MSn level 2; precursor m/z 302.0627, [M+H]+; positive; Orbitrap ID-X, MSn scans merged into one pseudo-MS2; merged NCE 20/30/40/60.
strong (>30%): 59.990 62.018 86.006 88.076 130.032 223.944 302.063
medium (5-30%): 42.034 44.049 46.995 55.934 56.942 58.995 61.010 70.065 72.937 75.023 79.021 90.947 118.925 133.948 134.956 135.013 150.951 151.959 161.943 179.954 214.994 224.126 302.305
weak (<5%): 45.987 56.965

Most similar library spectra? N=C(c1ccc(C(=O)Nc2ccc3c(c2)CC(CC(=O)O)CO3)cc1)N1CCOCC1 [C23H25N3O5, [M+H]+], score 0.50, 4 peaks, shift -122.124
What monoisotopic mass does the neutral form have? 301.0555
Formula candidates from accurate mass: C11H15N3O3S2 (-0.2 ppm), C11H7N7O4 (-1.8 ppm), C14H11F4NS (+2.0 ppm), C9H16ClNO8 (-3.4 ppm); 25 CHNOPSFCl formulas within 5 ppm
State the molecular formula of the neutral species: C11H15N3O3S2
For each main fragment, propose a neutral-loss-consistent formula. 214.994 C7H7N2O2S2+; 130.032 C5H8NOS+; 88.076 C4H10NO+; 86.006 C3H4NS+; 75.023 C6H3+; 70.065 C4H8N+; 59.990 CH2NS+; 46.995 CH3S+
Neutral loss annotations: C4H9NO (morpholine) to 214.994
Suggested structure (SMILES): NS(=O)(=O)c1ccc(NC(=S)N2CCOCC2)cc1
Known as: N-(4-sulfamoylphenyl)morpholine-4-carbothioamide
